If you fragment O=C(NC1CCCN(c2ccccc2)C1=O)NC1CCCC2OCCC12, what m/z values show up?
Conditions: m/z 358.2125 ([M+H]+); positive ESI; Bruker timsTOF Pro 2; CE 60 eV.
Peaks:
# MAJOR (over 30%)
146.0971 [C10H12N+]
# MODERATE (5 to 30%)
104.0505 [C7H6N+] 131.0737 [C9H9N+] 173.1083 [C11H13N2+]
# MINOR (up to 5%)
70.0662 [C4H8N+] 130.0656 [C9H8N+] 144.0811 [C10H10N+] 145.0786 [C9H9N2+]
Ion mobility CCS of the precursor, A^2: 192.8
